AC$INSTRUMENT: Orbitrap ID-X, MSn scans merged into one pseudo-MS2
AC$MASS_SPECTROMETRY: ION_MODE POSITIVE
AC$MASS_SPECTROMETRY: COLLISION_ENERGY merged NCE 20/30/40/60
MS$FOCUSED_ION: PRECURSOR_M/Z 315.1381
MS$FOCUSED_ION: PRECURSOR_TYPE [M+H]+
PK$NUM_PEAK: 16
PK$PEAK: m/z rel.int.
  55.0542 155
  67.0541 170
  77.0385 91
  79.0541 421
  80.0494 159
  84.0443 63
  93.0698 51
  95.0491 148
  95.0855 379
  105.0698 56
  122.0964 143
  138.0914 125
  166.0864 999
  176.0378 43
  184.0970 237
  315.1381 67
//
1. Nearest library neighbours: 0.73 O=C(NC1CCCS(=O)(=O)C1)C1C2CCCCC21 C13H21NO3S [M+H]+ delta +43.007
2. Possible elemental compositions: C13H20FN4O2P (+0.1 ppm), C14H28ClFS2 (+1.0 ppm), C14H22N2O4S (+2.5 ppm), C7H17ClF2N10 (+4.5 ppm), C17H18F4O (+4.6 ppm); 23 CHNOPSFCl formulas within 5 ppm
3. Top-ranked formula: C14H22N2O4S
4. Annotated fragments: 166.0864 C9H12NO2+, 122.0964 C8H12N+, 95.0855 C7H11+, 95.0491 C6H7O+, 80.0494 C5H6N+, 79.0541 C6H7+, 67.0541 C5H7+, 55.0542 C4H7+
5. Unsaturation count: 5
6. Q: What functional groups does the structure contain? sulfone, urea, pyrrolidine
7. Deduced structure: CN(C(=O)N1CC2C3CCC(O3)C2C1)C1CCS(=O)(=O)C1
